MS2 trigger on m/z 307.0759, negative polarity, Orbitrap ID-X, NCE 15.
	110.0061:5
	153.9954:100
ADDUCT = [M-H]-
CANDIDATE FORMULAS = C14H16N2O4S (+0.3 ppm), C9H14ClF5N4 (+1.5 ppm), C7H19ClFN4O4P (+5.0 ppm); 36 CHNOPSFCl formulas within 5 ppm
FORMULA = C14H16N2O4S
GROUPS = carboxylic acid, imide, thioether, pyridine
SMILES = CCCCN1C(=O)CC(Sc2ncccc2C(=O)O)C1=O
NAME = 2-[(1-butyl-2,5-dioxo-3-pyrrolidinyl)sulfanyl]nicotinic acid
